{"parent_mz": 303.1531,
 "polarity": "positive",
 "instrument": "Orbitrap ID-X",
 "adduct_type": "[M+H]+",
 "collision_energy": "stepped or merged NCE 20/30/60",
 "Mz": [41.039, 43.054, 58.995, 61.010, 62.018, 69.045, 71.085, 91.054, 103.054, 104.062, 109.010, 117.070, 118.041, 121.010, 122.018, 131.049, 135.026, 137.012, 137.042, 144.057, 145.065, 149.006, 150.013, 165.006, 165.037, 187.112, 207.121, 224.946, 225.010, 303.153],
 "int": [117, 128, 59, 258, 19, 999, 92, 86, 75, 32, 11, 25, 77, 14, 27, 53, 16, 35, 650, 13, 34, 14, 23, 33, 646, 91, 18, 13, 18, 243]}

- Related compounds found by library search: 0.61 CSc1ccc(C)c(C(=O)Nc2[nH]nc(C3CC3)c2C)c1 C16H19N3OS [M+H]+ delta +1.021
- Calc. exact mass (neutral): 302.1453
- Formula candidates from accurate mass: C9H24ClFN6S (+0.8 ppm), C17H22N2OS (+1.8 ppm), C22H19F (-4.2 ppm); 17 CHNOPSFCl formulas within 5 ppm
- State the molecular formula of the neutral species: C17H22N2OS
- MS2 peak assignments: 165.037 C9H9OS+, 137.042 C8H9S+, 69.045 C3H5N2+, 43.054 C3H7+, 41.039 C3H5+
- Identify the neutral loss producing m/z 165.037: C8H14N2
- Give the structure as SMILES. CCCCCOc1ccccc1C(=CSC)n1ccnc1
- Identify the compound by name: Neticonazole
